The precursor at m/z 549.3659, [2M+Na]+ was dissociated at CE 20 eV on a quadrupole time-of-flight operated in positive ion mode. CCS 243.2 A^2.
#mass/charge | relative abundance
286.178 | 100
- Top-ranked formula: C16H25NO2
- Formula, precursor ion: C32H50N2NaO4+
- For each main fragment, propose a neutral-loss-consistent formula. 286.178 C16H25NNaO2+
